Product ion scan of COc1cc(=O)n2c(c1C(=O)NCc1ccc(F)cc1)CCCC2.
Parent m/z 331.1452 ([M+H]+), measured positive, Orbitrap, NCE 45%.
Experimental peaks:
big peaks: [206.081]
mid-size peaks: [109.045,122.096,178.050,331.145]
small peaks: [148.075,150.091,178.086,180.102]
